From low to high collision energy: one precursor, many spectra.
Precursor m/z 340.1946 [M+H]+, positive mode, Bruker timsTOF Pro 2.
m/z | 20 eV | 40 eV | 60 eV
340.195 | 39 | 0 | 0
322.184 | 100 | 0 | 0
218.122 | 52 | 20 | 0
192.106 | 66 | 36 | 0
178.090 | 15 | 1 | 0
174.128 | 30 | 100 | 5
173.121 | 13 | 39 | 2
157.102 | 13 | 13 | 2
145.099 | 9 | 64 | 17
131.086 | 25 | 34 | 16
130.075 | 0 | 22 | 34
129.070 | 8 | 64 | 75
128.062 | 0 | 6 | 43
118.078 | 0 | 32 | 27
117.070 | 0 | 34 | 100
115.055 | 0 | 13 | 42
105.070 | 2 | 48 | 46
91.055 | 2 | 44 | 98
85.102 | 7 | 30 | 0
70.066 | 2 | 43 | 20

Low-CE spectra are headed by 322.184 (C18H28NO2S+); high-CE spectra are headed by 117.070 (C9H9+).
Fragments	322.184 C18H28NO2S+; 218.122 C10H20NO2S+; 192.106 C8H18NO2S+; 178.090 C7H16NO2S+; 174.128 C12H16N+; 173.121 C12H15N+; 157.102 C12H13+; 145.099 C11H13+
Formula	C18H29NO3S
Smiles	CC(C)(C)CCS(=O)(=O)N1CCC(c2ccccc2)C(CO)C1
